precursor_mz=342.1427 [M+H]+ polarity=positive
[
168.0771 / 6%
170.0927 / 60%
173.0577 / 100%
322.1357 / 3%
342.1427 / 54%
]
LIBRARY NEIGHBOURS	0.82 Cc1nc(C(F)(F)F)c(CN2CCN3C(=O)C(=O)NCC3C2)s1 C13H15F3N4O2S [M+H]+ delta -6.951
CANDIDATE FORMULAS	C12H24ClN3O6 (+0.2 ppm), C16H18F3N3O2 (+0.9 ppm), C14H23F3NO3P (-3.9 ppm), C13H22F3N3O2S (-9.0 ppm); 57 CHNOPSFCl formulas within 10 ppm
FORMULA	C16H18F3N3O2
GROUPS	lactam, tertiary amine, benzene ring, piperazine, trifluoromethyl
SMILES	Cc1cc(C(F)(F)F)ccc1CN1CCN2C(=O)C(=O)NCC2C1
INSTRUMENT	Bruker timsTOF Pro 2
COLLISION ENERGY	20 eV
CCS	183.6
